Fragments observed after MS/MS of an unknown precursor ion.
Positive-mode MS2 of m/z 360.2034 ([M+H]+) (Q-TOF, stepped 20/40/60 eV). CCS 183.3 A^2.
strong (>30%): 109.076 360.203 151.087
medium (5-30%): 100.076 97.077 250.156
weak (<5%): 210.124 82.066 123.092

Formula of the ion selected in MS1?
C18H26N5O3+
Assign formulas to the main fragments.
250.156 C13H20N3O2+; 151.087 C8H11N2O+; 109.076 C6H9N2+; 100.076 C5H10NO+; 97.077 C5H9N2+
m/z 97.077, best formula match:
C5H9N2+
Neutral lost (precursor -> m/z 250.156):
C5H6N2O
Is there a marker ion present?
100.076 = methylene-morpholinium
Give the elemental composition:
C18H25N5O3
Which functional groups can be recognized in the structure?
amide; morpholine; pyrazole
Annotated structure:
Cc1c(CCC(=O)N2CCOC(C)C2c2nc(C3CC3)no2)cnn1C
